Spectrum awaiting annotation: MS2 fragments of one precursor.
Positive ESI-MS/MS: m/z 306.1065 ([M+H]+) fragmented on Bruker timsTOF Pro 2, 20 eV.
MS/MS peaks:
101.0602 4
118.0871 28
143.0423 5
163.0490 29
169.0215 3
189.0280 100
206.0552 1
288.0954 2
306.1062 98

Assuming [M+H]+, subtracting the adduct gives 306.1065 - 1.0073 = 305.0992 Da for the neutral.
Accurate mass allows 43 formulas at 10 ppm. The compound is C12H14F3N3O3 (+1.6 ppm, 6 rings plus double bonds).
MS2 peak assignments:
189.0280 C7H4F3N2O+, loss of C5H11NO2
163.0490 C8H7N2O2+, loss of C4H8F3NO
118.0871 C5H12NO2+, loss of C7H3F3N2O
101.0602 C5H9O2+, loss of C7H6F3N3O
Substructure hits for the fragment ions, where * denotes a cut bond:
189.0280 *C(=O)Nc1ccc(C(F)(F)F)nc1
118.0871 *NC1(CO)CCOC1
101.0602 *C1(CO)CCOC1
The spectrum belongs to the C12H14F3N3O3 compound O=C(Nc1ccc(C(F)(F)F)nc1)NC1(CO)CCOC1.
Be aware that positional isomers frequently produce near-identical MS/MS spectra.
